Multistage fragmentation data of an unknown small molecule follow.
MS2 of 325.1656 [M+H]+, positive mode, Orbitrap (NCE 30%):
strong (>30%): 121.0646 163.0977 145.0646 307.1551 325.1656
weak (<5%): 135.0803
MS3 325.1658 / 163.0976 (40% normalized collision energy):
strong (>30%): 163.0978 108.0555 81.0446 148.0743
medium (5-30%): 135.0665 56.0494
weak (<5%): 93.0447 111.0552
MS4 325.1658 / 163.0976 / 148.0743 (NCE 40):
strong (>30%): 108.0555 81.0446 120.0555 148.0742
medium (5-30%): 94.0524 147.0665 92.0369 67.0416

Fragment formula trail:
C18H21N4O2+, minus C10H10O2 gives C8H11N4+, minus CH3 gives C7H8N4+
Formula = C18H20N4O2
Name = N-{2-ETHYL-[1,2,4]TRIAZOLO[1,5-A]PYRIDIN-8-YL}-3-(4-METHOXYPHENYL)PROPANAMIDE
Smiles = n1c(CC)nn2cccc(NC(=O)CCc3ccc(OC)cc3)c12
